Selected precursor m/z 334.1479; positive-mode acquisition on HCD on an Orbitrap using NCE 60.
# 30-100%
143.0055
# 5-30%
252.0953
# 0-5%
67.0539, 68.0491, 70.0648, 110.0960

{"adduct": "[M+H]+", "formula": "C18H21ClFN3", "fragments": "252.0953 C14H16ClFN+; 143.0055 C7H5ClF+", "smiles": "Cc1cnn(C2CC3CCC(C2)N3Cc2c(F)cccc2Cl)c1"}
